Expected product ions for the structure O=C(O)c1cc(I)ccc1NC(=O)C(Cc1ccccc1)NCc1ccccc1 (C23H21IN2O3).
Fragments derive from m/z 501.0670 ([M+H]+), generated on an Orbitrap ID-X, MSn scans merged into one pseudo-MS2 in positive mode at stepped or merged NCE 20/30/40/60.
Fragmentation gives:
mass/charge: 51.0229 63.0228 65.0385 91.0541 103.0541 120.0806 193.1011 210.1278
rel_int: 4 4 35 100 2 4 3 42
